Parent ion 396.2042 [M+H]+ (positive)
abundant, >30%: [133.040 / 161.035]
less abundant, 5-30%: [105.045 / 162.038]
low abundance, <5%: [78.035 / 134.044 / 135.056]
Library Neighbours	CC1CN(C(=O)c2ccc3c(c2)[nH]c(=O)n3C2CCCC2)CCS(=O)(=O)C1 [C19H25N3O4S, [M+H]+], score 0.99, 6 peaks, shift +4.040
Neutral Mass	395.1957
Candidate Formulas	C21H25N5O3 (+3.0 ppm), C17H30FNO8 (+3.5 ppm), C17H31ClFN3O4 (-4.5 ppm), C15H27F6N3O2 (-9.7 ppm); 61 CHNOPSFCl formulas within 10 ppm
Formula	C21H25N5O3
Fragments	161.035 C8H5N2O2+; 133.040 C7H5N2O+; 105.045 C6H5N2+
Smiles	Cc1nc(C2(NC(=O)c3ccc4c(c3)[nH]c(=O)n4C3CCCC3)CCCC2)no1
Instrument	Bruker timsTOF Pro 2
Collision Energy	60 eV
